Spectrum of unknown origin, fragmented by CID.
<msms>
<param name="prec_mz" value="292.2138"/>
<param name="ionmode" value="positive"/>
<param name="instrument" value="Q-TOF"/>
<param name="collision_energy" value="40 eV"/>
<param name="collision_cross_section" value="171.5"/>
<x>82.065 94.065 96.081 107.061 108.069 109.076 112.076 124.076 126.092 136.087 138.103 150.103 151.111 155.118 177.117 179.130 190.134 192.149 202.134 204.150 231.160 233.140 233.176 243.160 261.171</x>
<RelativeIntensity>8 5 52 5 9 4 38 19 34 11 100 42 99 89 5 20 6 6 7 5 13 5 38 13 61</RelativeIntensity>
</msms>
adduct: [M+H]+
formula: C15H25N5O
groups: amide, tertiary amine, aniline nitrogen, piperidine, pyrimidine
smiles: CNC(=O)C1CCN(Cc2cc(C)nc(N(C)C)n2)CC1
